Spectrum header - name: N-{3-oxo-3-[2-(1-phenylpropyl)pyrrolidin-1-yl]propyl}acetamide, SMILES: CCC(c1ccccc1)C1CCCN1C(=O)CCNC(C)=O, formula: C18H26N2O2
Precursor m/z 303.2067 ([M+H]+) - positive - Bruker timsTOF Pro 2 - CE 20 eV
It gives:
major, above 30% of base peak: 190.160 [C13H20N+]
moderate, 5-30%: 114.056 [C5H8NO2+]; 244.170 [C16H22NO+]; 261.197 [C16H25N2O+]; 303.207 [C18H27N2O2+]
CCS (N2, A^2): 168.3
